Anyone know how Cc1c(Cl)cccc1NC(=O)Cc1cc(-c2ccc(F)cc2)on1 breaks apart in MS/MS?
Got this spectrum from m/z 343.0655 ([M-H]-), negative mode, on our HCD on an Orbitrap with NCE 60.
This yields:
65.998,6 C3NO-; 95.030,13 C6H4F-; 101.039,38; 119.030,13; 120.025,6; 121.045,100; 126.034,8 C9H4N-; 128.050,3 C9H6N-; 133.032,2 C8H4FN-; 134.040,2 C8H5FN-; 140.026,3 C7H7ClN-; 146.040,22 C9H5FN-; 148.032,9; 148.056,46 C9H7FN-; 149.040,7; 162.035,17; 165.035,3; 175.043,53; 176.051,61; 177.022,3
